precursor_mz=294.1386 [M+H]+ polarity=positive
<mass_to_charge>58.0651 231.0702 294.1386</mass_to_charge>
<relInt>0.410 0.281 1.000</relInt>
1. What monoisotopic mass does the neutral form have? 293.1310
2. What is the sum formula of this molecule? C13H19N5OS
3. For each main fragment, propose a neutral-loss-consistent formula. 231.0702 C11H11N4S+, 58.0651 C3H8N+
4. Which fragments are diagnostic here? 58.0651 = dimethyliminium
5. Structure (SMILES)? c1nc(N2CCCC(O)(CN(C)C)C2)c2ncsc2n1
6. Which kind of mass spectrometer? Orbitrap ID-X
7. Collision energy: NCE 20
